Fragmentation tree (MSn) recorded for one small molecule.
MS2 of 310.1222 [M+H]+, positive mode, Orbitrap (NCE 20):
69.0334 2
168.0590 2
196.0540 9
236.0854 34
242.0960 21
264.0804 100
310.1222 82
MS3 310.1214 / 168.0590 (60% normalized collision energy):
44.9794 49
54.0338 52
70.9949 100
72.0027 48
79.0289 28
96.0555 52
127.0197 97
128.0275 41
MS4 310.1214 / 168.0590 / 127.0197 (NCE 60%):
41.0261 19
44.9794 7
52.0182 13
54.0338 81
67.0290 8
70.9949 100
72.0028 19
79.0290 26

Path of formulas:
C14H20N3O3S+, minus C7H10O3 gives C7H10N3S+, minus C3H5 gives C4H5N3S+
1. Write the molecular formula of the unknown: C14H19N3O3S
2. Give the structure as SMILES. CCOC(=O)C(CC)Sc1ccc(NC(=O)C2CC2)nn1
